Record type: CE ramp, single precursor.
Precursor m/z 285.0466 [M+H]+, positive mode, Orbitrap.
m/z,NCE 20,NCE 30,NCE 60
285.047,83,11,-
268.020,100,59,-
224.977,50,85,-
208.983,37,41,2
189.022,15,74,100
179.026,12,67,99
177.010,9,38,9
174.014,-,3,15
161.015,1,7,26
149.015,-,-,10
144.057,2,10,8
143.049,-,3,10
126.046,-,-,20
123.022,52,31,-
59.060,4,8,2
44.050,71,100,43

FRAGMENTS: 268.020 C12H11ClNO2S+; 224.977 C10H6ClO2S+; 208.983 C10H6ClOS+; 161.015 C10H6Cl+; 126.046 C10H6+; 123.022 C2H7N2O2S+; 44.050 C2H6N+
FORMULA: C12H13ClN2O2S
SMILES: NCCNS(=O)(=O)c1cccc2c(Cl)cccc12
